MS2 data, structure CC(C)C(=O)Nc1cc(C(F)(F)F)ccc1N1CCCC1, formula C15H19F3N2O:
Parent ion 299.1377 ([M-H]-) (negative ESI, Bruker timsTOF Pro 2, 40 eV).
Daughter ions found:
155.042 <22%>  160.038 <19%>  166.034 <32%>  175.049 <18%>  185.033 <100%>  199.050 <20%>  201.068 <7%>  227.079 <98%>  229.095 <21%>  253.094 <18%>  253.106 <7%>  299.137 <41%>
CCS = 168.6
